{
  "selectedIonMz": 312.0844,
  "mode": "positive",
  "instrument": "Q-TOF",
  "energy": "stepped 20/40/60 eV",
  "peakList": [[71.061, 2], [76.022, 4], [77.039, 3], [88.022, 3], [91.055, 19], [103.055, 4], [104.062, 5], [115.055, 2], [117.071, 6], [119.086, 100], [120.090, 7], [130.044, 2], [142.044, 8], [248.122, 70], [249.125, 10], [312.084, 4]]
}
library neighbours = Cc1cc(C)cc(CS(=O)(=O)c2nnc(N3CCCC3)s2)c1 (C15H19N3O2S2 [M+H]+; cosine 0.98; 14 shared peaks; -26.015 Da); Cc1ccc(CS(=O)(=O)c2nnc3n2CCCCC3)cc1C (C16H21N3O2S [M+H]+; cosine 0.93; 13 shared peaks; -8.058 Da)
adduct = [M+H]+
candidate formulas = C13H14F5NS (+1.3 ppm), C13H17N3O2S2 (+2.9 ppm), C12H13F4NO4 (-3.0 ppm), C14H18NO3PS (+8.4 ppm); 59 CHNOPSFCl formulas within 10 ppm
formula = C13H17N3O2S2
fragments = 119.086 C9H11+, 117.071 C9H9+, 91.055 C7H7+
diagnostic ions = 91.055 = benzyl/tropylium, 77.039 = phenyl
smiles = c1(N(C)C)nnc(S(=O)(=O)Cc2cc(C)ccc2C)s1
